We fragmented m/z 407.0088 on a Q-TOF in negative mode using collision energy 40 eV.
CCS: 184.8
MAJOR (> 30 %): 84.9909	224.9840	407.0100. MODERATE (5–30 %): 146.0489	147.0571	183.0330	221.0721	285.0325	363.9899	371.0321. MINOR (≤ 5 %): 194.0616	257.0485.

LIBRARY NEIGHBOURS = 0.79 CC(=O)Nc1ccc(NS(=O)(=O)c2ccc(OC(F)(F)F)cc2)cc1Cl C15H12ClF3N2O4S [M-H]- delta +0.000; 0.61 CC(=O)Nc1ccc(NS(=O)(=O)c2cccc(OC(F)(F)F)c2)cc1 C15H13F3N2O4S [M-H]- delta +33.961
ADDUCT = [M-H]-
FORMULA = C15H12ClF3N2O4S
PRECURSOR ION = C15H11ClF3N2O4S-
GROUPS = amide; aniline nitrogen; sulfonamide; benzene ring; trifluoromethyl; aryl chloride
SMILES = CC(=O)Nc1ccc(NS(=O)(=O)c2cccc(OC(F)(F)F)c2)cc1Cl
